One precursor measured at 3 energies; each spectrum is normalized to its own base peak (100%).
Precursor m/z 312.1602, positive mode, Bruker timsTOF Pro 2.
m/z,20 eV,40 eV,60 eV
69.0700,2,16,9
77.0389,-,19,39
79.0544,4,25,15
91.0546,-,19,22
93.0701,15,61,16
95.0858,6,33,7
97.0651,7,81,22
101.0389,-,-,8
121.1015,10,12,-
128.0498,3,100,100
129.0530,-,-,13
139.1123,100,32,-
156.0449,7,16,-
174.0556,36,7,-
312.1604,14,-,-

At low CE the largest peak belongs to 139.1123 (C9H15O+); by high CE, 128.0498 (C9H6N+) is largest.
In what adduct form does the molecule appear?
[M+H]+
Major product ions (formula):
174.0556 C10H8NO2+, 156.0449 C10H6NO+, 139.1123 C9H15O+, 128.0498 C9H6N+, 121.1015 C9H13+, 97.0651 C6H9O+, 95.0858 C7H11+, 93.0701 C7H9+
From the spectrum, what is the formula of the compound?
C19H21NO3
What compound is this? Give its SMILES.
C1CCOC2C1C(OC(=O)c1nccc3ccccc13)C2(C)C
Q: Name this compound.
8,8-dimethyl-2-oxabicyclo[4.2.0]octan-7-yl isoquinoline-1-carboxylate
